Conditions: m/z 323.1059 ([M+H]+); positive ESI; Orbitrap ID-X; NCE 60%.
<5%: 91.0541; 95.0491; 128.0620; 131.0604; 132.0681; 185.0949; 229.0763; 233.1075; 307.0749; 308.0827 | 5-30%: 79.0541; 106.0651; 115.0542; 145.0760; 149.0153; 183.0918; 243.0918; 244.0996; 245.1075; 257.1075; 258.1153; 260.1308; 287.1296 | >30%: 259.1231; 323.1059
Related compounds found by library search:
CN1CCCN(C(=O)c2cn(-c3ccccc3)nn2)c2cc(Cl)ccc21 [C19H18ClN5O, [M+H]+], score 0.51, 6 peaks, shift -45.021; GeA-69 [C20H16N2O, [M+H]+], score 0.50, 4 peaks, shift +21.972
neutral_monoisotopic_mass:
322.0985
Which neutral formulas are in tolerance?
C18H15ClN4 (+0.3 ppm), C12H22ClF3O2S (+1.6 ppm), C16H14N6S (-4.5 ppm); 35 CHNOPSFCl formulas within 5 ppm
Molecular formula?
C18H15ClN4
Top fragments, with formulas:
308.0827 C17H13ClN4+; 287.1296 C18H15N4+; 258.1153 C18H14N2+; 257.1075 C18H13N2+; 244.0996 C17H12N2+; 243.0918 C17H11N2+; 106.0651 C7H8N+; 79.0541 C6H7+
2D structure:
c1c(Cl)c(C)cc2c1Nc1cc(-c3ccccc3)nnc1N2C
